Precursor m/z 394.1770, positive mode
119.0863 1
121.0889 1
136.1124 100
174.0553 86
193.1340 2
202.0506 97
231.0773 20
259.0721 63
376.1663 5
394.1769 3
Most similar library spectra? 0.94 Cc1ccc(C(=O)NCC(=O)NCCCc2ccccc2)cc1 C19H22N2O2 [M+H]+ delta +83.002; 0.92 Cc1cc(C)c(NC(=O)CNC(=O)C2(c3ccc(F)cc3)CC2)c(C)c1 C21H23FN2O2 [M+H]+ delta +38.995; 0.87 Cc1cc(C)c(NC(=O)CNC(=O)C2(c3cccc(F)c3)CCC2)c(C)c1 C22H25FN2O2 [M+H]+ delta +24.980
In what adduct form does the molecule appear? [M+H]+
MolecularFormula: C22H23N3O4
What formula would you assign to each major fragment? 259.0721 C13H11N2O4+, 231.0773 C12H11N2O3+, 202.0506 C11H8NO3+, 174.0553 C10H8NO2+, 136.1124 C9H14N+
Which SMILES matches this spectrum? O=C(NCC(=O)Nc1c(C)cc(C)cc1C)C(C)N1C(=O)c2ccccc2C1=O
Instrument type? Bruker timsTOF Pro 2
CE: 20 eV
Collision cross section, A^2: 195.0
